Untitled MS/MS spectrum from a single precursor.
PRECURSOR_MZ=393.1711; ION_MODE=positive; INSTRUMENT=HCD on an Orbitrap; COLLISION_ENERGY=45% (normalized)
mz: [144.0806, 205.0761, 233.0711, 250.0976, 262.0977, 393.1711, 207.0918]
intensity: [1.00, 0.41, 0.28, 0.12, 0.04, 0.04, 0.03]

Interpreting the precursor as [M+H]+ gives M = 393.1711 - 1.0073, i.e. 392.1638 Da.
Note: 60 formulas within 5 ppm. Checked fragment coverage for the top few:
C25H20N4O +0.3 ppm, 100%
C15H18F2N10O +1.3 ppm, 85%
C12H19F3N10O2 -1.6 ppm, 100%
C22H21FN4O2 -2.6 ppm, 100%
C13H23F2N8O2P -2.9 ppm, 100%
Candidate C25H20N4O preferred (+0.3 ppm, RDBE 18); candidates such as C12H19F3N10O2 achieve the same coverage only with more heteroatom kinds.
Subformula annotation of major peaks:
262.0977 C16H12N3O+, loss of C9H9N
250.0976 C15H12N3O+, loss of C10H9N
233.0711 C15H9N2O+, loss of C10H12N2
205.0761 C14H9N2+, loss of C11H12N2O
144.0806 C10H10N+, loss of C15H11N3O
Which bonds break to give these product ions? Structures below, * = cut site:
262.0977 *CNC(=O)c1cc(-c2cccnc2)nc2ccccc12
250.0976 *NC(=O)c1cc(-c2cccnc2)nc2ccccc12
233.0711 *C(=O)c1cc(-c2cccnc2)nc2ccccc12
205.0761 *c1cc(-c2cccnc2)nc2ccccc12
Classification: Quinolines and derivatives / Quinoline carboxamides
Verdict: O=C(NCCc1c[nH]c2ccccc12)c1cc(-c2cccnc2)nc2ccccc12 (formula C25H20N4O).
